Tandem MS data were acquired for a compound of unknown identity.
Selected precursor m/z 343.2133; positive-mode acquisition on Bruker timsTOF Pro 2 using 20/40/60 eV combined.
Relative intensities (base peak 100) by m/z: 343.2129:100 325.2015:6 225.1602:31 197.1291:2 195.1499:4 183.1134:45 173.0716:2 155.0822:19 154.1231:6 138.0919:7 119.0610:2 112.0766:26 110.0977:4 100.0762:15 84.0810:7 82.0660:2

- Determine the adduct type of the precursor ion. [M+H]+
- Write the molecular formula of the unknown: C19H26N4O2
- Groups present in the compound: amide; tertiary amine; benzene ring; morpholine; pyrrolidine; imidazole
- Structure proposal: c1cccc2ncn(CCC(=O)N3CC(C)C(N4CCOCC4)C3)c12
- Compound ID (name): 3-(1H-1,3-benzodiazol-1-yl)-1-[3-methyl-4-(morpholin-4-yl)pyrrolidin-1-yl]propan-1-one
